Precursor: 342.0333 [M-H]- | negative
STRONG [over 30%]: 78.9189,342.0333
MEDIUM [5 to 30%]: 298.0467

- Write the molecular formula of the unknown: C14H18BrNO4
- Identify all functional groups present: carboxylic acid; amide; methoxy; benzene ring; aryl bromide
- Molecular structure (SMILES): O=C(O)c1cc(Br)cc(C(=O)NC(COC)C(C)C)c1
- Instrument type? Bruker timsTOF Pro 2
- Collision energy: 20/40/60 eV combined
- CCS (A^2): 180.4
